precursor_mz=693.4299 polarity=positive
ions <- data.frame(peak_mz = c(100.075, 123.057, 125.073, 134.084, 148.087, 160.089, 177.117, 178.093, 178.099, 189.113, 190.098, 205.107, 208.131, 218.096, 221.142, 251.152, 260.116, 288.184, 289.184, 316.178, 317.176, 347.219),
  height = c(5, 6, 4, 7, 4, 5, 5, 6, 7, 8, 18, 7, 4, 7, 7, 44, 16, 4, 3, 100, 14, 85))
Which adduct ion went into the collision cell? [2M+H]+. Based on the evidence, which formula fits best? C17H26N6O2. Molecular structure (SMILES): CCCCc1noc(CNC2CC(=O)N(C)C2c2cnn(C)c2C)n1. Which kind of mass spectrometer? Bruker timsTOF Pro 2. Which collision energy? 20/40/60 eV combined. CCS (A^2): 266.1.
